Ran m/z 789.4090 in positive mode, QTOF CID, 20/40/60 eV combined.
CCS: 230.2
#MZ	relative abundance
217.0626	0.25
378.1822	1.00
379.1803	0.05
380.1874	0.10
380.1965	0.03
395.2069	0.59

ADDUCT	[2M+H]+
FORMULA	C22H26N4O3
GROUPS	amide; primary amine; benzene ring; pyrimidine
NAME	N-{2-amino-2-[4-(propan-2-yl)phenyl]ethyl}-3-ethyl-2,4-dioxo-1,2,3,4-tetrahydroquinazoline-7-carboxamide
SMILES	CCn1c(=O)[nH]c2cc(C(=O)NCC(N)c3ccc(C(C)C)cc3)ccc2c1=O
